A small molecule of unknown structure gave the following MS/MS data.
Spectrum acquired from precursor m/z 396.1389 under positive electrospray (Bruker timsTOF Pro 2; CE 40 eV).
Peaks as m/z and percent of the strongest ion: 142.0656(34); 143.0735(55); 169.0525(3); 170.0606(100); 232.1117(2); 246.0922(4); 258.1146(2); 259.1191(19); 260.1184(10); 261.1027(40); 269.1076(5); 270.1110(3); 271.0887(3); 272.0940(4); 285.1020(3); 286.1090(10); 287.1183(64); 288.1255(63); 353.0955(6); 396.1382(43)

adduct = [M+H]+
formula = C21H21N3O3S
smiles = Cc1cc(C(=O)N2CCc3ccc(S(=O)(=O)N(C)C)cc32)c2ccccc2n1
name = N,N-dimethyl-1-(2-methylquinoline-4-carbonyl)-2,3-dihydro-1H-indole-6-sulfonamide
